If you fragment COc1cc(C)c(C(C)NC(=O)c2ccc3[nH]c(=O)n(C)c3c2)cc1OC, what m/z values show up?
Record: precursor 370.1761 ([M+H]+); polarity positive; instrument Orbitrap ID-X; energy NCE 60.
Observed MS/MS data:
strong (>30%): 164.083 165.065 175.050 [C9H7N2O2+] 179.106 [C11H15O2+]
medium (5-30%): 91.054 [C7H7+] 117.069 [C9H9+] 119.060 [C7H7N2+] 119.085 [C9H11+] 121.064 [C8H9O+] 135.081 [C9H11O+] 147.080 [C10H11O+] 148.088 149.059 [C9H9O2+] 149.096 [C10H13O+] 167.081
